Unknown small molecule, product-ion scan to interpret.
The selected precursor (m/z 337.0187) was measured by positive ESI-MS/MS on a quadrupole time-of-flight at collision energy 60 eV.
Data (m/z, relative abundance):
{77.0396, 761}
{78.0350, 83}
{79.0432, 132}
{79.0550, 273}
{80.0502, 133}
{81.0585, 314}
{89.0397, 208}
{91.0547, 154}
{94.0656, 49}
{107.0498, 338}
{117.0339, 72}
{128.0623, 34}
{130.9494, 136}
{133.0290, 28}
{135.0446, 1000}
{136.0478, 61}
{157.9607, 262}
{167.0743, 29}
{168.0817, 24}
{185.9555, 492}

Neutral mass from [M+H]+: 337.0187 - 1.0073 = 336.0114 Da.
Elemental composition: C14H13BrN2O3, +1.4 ppm, RDBE 9.
With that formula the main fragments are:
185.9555 C6H5BrNO+, loss of C8H9NO2
157.9607 C5H5BrN+, loss of C9H9NO3
135.0446 C8H7O2+, loss of C6H7BrN2O
107.0498 C7H7O+, loss of C7H7BrN2O2
91.0547 C7H7+, loss of C7H7BrN2O3; benzyl/tropylium
89.0397 C7H5+, loss of C7H9BrN2O3
81.0585 C5H7N+, loss of C9H7BrNO3
79.0550 C6H7+, loss of C8H7BrN2O3
77.0396 C6H5+, loss of C8H9BrN2O3; phenyl
In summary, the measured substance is Cn1cc(Br)cc1C(=O)NCc1cccc(C(=O)O)c1, of composition C14H13BrN2O3.
